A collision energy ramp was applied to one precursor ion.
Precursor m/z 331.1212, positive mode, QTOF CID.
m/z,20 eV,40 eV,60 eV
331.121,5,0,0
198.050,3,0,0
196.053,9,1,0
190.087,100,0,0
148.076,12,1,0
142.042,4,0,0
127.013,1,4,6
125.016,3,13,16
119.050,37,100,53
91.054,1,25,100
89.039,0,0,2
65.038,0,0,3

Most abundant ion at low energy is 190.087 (C11H12NO2+); at high energy it is 91.054 (C7H7+).
Q: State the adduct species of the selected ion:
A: [M+H]+
Q: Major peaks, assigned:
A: 190.087 C11H12NO2+, 148.076 C9H10NO+, 125.016 C7H6Cl+, 119.050 C8H7O+, 91.054 C7H7+
Q: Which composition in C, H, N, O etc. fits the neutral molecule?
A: C18H19ClN2O2
Q: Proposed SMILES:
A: N(CCC(=O)NCc1ccccc1Cl)C(=O)c1cccc(C)c1
Q: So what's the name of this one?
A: N-[(2-chlorophenyl)methyl]-3-[(3-methylphenyl)formamido]propanamide
